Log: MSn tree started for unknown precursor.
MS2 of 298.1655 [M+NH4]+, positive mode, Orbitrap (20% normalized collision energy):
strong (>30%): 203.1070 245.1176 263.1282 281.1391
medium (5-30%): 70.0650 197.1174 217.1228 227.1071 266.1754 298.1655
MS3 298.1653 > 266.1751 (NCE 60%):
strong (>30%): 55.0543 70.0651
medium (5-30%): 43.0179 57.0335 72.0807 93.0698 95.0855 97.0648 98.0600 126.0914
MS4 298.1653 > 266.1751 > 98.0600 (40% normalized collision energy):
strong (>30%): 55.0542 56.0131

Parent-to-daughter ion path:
C15H24NO5+ -(O2)-> C15H24NO3+
Question: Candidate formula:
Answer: C15H20O5
Question: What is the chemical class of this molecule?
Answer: Lipids and lipid-like molecules > Prenol lipids > Terpene lactones
Question: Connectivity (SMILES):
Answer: C=C1C(=O)OC2C1CCC(C)C1(CCC(=O)O1)C2(C)O
